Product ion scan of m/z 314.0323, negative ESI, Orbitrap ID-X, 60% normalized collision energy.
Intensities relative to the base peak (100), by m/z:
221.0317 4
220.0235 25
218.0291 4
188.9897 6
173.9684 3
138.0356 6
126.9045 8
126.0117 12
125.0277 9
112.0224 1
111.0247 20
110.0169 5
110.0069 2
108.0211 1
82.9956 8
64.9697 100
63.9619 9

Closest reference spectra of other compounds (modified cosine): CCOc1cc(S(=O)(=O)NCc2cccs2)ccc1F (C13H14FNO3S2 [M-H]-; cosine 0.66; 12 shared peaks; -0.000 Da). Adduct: [M-H]-. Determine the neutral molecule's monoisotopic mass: 315.0399. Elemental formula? C13H14FNO3S2. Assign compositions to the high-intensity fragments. 218.0291 C8H9FNO3S-; 188.9897 C6H4FNO3S-; 111.0247 C6H4FO-; 110.0169 C6H3FO-; 82.9956 C4H3S-; 64.9697 HO2S-; 63.9619 O2S-. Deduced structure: c1c(S(=O)(=O)NCc2ccsc2)ccc(OCC)c1F.
